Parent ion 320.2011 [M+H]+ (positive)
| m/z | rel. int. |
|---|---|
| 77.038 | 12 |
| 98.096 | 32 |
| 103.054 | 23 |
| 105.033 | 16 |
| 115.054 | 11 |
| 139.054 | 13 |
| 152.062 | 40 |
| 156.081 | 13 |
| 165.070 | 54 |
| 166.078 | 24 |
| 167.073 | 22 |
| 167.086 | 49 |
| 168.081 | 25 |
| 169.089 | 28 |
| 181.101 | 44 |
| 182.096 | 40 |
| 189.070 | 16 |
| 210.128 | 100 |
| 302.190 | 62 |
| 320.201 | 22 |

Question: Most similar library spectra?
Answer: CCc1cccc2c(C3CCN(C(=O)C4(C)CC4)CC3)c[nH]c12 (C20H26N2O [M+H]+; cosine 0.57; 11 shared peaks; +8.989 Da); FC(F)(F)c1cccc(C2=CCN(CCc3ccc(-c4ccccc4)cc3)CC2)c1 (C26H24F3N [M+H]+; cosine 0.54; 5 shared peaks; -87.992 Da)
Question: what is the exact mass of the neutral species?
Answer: 319.1936
Question: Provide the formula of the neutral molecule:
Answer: C22H25NO
Question: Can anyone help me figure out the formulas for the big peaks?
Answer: 302.190 C22H24N+; 210.128 C15H16N+; 181.101 C14H13+; 167.086 C13H11+; 165.070 C13H9+
Question: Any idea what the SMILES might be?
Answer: OC(CC#CCN1CCCCC1)(c1ccccc1)c1ccccc1
Question: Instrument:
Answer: Orbitrap ID-X, MSn scans merged into one pseudo-MS2
Question: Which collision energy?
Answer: stepped or merged NCE 20/30/40/60
